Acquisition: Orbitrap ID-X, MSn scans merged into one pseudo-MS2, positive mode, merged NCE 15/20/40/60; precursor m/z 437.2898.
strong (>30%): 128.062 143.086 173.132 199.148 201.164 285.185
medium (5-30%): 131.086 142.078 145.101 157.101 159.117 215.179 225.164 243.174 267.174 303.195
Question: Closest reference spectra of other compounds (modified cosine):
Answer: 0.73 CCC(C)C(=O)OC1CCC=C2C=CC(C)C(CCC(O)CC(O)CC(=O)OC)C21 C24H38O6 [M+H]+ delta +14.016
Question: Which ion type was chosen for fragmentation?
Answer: [M+H]+
Question: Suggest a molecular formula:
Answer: C25H40O6
Question: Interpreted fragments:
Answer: 285.185 C19H25O2+; 201.164 C15H21+; 199.148 C15H19+; 173.132 C13H17+; 143.086 C11H11+
Question: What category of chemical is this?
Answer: Hydroxy acids and derivatives / Medium-chain hydroxy acids and derivatives
Question: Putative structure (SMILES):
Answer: C12=CC(C)CC(OC(=O)C(C)(C)CC)C1C(CCC(O)CC(O)CC(=O)O)C(C)C=C2
Question: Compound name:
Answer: Simvastatin acid
